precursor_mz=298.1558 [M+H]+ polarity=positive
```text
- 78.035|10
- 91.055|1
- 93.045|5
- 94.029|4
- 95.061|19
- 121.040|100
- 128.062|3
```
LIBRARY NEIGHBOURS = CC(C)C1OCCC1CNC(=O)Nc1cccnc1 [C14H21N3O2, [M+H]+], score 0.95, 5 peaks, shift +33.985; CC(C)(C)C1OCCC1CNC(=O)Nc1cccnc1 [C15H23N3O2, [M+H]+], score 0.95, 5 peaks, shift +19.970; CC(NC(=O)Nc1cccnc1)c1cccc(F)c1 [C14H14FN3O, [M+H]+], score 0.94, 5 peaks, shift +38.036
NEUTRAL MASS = 297.1477
FORMULA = C17H19N3O2
PRECURSOR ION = C17H20N3O2+
FRAGMENTS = 121.040 C6H5N2O+, 95.061 C5H7N2+, 94.029 C5H4NO+, 93.045 C5H5N2+, 78.035 C5H4N+
SMILES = O=C(NCC1CCOC1c1ccccc1)Nc1cccnc1
INSTRUMENT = Bruker timsTOF Pro 2
COLLISION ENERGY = 60 eV
CCS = 173.2
